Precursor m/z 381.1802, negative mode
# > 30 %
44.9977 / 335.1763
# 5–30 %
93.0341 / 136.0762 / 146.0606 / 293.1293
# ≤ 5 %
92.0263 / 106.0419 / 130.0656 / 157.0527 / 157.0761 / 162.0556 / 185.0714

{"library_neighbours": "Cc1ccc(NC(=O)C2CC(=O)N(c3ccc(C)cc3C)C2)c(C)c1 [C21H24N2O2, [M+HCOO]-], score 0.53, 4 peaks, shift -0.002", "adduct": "[M+HCOO]-", "neutral_mass": "336.1838", "formula": "C21H24N2O2", "fragments": "335.1763 C21H23N2O2-, 293.1293 C18H17N2O2-, 93.0341 C6H5O-", "smiles": "C(C(=O)N(C)Cc1cccc(OC(C)C)c1)c1c[nH]c2ccccc12", "instrument": "Orbitrap ID-X, MSn scans merged into one pseudo-MS2", "collision_energy": "NCE 15/20/40/60 merged"}
